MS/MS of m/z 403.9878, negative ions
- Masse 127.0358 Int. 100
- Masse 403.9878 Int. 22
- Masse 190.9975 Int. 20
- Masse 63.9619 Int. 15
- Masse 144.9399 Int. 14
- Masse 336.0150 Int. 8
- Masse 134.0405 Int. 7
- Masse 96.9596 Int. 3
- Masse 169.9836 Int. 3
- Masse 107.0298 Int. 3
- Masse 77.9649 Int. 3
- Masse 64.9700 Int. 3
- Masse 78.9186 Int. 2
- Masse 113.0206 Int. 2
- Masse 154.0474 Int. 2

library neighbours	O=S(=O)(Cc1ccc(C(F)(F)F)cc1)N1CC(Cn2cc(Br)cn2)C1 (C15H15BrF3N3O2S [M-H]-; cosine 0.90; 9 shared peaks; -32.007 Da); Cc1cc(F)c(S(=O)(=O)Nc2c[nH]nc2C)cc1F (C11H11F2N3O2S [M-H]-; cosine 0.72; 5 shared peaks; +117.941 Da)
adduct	[M-H]-
neutral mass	404.9958
formula	C14H14BrF2N3O2S
fragments	144.9399 C3H2BrN2-, 127.0358 C7H5F2-, 63.9619 O2S-
smiles	O=S(=O)(Cc1cc(F)ccc1F)N1CC(Cn2cc(Br)cn2)C1
instrument	Orbitrap ID-X
collision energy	NCE 20/30/60 merged
